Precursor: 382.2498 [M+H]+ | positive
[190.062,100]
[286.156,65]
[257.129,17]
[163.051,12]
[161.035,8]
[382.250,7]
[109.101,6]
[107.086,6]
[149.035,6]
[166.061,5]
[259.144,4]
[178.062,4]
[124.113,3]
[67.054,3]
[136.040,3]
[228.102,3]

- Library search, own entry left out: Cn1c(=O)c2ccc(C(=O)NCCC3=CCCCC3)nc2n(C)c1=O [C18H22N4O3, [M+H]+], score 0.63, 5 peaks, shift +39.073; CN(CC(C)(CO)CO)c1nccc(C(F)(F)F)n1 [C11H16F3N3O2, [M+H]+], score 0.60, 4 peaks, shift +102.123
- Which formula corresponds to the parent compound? C23H31N3O2
- Fragment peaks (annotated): 286.156 C16H20N3O2+; 257.129 C15H17N2O2+; 190.062 C9H8N3O2+; 163.051 C8H7N2O2+; 161.035 C8H5N2O2+; 149.035 C7H5N2O2+; 109.101 C8H13+; 107.086 C8H11+
- Proposed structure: O=C(c1cncc(C(=O)N2CCC23CCCCC3)c1)N1CCC12CCCCC2
- Instrument: Bruker timsTOF Pro 2
- Energy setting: 40 eV
- Collision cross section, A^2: 207.5
